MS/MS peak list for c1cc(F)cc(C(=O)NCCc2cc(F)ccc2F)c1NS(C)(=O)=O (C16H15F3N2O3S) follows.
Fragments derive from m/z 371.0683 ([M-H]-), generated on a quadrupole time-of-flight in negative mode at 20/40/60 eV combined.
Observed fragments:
strong (>30%): 371.069 [C16H14F3N2O3S-]
medium (5-30%): 107.031 [C7H4F-] 127.037 135.037 [C7H4FN2-] 153.047 [C7H6FN2O-] 231.025 [C8H8FN2O3S-] 293.092 [C15H12F3N2O-]
weak (<5%): 110.042
CCS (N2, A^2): 178.2
